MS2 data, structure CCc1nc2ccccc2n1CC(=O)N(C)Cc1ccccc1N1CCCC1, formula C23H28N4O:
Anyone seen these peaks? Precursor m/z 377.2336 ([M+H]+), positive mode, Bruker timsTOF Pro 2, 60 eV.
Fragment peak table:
**major (>30%)** 160.1126 118.0657 91.0545
**moderate (5-30%)** 159.0925 158.0965 117.0576 145.0885 130.0655 132.0785
**minor (<5%)** 187.0867 143.0738 147.0926
